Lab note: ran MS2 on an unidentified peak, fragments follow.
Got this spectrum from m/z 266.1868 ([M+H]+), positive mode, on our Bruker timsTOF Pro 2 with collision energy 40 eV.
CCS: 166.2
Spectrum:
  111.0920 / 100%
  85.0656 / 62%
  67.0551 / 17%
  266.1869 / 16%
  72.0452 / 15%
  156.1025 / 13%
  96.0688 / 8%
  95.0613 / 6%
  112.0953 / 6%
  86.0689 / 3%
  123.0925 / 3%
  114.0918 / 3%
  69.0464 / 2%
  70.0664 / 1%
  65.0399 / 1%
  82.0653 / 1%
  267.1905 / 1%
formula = C14H23N3O2
smiles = CC(C)c1nccn1CCC(=O)NC1CCCOC1
